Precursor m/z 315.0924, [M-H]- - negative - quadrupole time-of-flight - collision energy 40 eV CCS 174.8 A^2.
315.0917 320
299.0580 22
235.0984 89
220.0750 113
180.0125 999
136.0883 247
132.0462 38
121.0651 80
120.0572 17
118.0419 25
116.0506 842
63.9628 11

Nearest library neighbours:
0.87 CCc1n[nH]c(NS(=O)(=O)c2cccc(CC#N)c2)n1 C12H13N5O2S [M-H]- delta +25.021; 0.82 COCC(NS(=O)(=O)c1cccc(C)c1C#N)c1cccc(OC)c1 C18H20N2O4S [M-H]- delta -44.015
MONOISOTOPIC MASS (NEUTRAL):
316.0994
What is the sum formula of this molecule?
C15H16N4O2S
Note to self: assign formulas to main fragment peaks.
180.0125 C8H6NO2S-, 136.0883 C7H10N3-, 116.0506 C8H6N-
What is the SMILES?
CN(C)c1ncccc1NS(=O)(=O)c1ccc(CC#N)cc1
What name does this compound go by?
4-(cyanomethyl)-N-[2-(dimethylamino)pyridin-3-yl]benzene-1-sulfonamide
